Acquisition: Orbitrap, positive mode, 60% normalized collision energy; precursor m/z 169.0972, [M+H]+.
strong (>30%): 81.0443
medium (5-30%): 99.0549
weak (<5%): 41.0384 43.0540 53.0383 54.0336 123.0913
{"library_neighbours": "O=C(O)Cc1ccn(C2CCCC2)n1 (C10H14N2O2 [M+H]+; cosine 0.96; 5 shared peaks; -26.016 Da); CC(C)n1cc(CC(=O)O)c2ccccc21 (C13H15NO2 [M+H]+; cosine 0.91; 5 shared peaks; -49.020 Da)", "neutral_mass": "168.0899", "formula": "C8H12N2O2", "precursor_ion": "C8H13N2O2+", "fragments": "99.0549 C4H7N2O+, 81.0443 C4H5N2+, 43.0540 C3H7+, 41.0384 C3H5+", "groups": "carboxylic acid; pyrazole", "smiles": "CC(C)n1ccc(CC(=O)O)n1"}
